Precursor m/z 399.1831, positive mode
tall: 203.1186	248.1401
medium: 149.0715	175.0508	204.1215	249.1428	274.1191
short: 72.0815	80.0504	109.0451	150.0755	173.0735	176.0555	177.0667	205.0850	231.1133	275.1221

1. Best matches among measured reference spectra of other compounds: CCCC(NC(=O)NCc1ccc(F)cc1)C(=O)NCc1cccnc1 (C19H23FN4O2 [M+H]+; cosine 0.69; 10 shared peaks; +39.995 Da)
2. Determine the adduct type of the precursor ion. [M+H]+
3. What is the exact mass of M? 398.1754
4. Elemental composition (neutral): C21H23FN4O3
5. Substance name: 2-({[(4-fluorophenyl)methyl]carbamoyl}amino)-N-(2-methyl-1,3-benzoxazol-6-yl)pentanamide
6. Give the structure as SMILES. c1(C)nc2ccc(NC(=O)C(CCC)NC(=O)NCc3ccc(F)cc3)cc2o1
7. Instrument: Bruker timsTOF Pro 2
8. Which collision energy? 40 eV
9. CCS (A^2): 196.7
